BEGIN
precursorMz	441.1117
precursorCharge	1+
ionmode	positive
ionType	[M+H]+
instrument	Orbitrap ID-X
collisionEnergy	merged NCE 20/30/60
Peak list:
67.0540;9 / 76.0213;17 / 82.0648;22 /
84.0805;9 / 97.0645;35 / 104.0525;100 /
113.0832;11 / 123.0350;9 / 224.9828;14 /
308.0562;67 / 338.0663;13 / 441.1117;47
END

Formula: C17H23F3N2O4S2
Smiles: O=S(=O)(NCC1(N2CCSCC2)CCOCC1)c1ccccc1OC(F)(F)F
